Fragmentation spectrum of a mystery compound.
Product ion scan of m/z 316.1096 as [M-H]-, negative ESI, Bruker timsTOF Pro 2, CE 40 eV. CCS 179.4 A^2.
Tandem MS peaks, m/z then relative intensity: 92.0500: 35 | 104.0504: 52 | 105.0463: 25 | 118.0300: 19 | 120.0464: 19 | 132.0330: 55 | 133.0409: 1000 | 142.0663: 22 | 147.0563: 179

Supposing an [M-H]- ion, M works out to 316.1096 + 1.0073 = 317.1169 Da.
Entry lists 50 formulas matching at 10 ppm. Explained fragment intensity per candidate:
C19H15N3O2 +1.4 ppm, 100%
C16H16FN3O3 -2.2 ppm, 100%
C9H13F2N9O2 +2.7 ppm, 100%
C11H19N5O4S +3.5 ppm, 100%
C14H16ClN7 +4.1 ppm, 100%
Explained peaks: C19H15N3O2 ties C14H16ClN7. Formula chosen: C19H15N3O2 (+1.4 ppm, RDBE 14).
Main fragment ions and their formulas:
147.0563 C8H7N2O-, loss of C11H7NO
133.0409 C7H5N2O-, loss of C12H9NO
132.0330 C7H4N2O-, loss of C12H10NO
104.0504 C7H6N-, loss of C12H8N2O2
92.0500 C6H6N-, loss of C13H8N2O2
Give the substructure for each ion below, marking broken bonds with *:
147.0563 *Cn1ccc(C)c(C#N)c1=O
133.0409 *n1ccc(C)c(C#N)c1=O
132.0330 *n1ccc(C)c(C#N)c1=O
All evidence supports C19H15N3O2 with the connectivity Cc1ccn(CC(=O)Nc2cccc3ccccc23)c(=O)c1C#N.
